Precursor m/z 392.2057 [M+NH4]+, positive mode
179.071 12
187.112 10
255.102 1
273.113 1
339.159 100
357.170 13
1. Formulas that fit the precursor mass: C22H27FO2S (+0.8 ppm), C19H28F2O3S (-2.3 ppm), C15H19FN10O (-2.3 ppm), C21H26O6 (-2.8 ppm); 41 CHNOPSFCl formulas within 5 ppm
2. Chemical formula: C21H26O6
3. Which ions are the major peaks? 357.170 C21H25O5+, 339.159 C21H23O4+, 187.112 C13H15O+, 179.071 C10H11O3+
4. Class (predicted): Phenylpropanoids and polyketides > Stilbenes
5. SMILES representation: COc1cc(CCc2ccc(OCC(O)C(C)(C)O)cc2)cc2c1OCO2
6. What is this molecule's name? 1-[4-[2-(7-methoxy-1,3-benzodioxol-5-yl)ethyl]phenoxy]-3-methylbutane-2,3-diol
7. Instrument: Orbitrap ID-X
8. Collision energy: 15% (normalized)
